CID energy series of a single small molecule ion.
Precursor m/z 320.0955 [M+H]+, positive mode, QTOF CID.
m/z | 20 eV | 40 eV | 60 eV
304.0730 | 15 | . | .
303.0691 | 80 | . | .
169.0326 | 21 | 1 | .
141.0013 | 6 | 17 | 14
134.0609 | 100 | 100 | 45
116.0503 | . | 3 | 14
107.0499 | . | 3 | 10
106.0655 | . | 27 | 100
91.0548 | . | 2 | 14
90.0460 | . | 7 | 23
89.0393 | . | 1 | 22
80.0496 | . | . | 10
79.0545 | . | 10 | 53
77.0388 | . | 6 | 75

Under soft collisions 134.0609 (C8H8NO+) leads; under hard collisions 106.0655 (C7H8N+) leads.
Major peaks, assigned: 303.0691 C16H15O4S+; 169.0326 C8H9O2S+; 141.0013 C6H5O2S+; 134.0609 C8H8NO+; 116.0503 C8H6N+; 107.0499 C7H7O+; 106.0655 C7H8N+; 91.0548 C7H7+. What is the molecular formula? C16H17NO4S. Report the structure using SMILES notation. CCOc1ccc(S(=O)(=O)Cc2cccc(C(N)=O)c2)cc1.
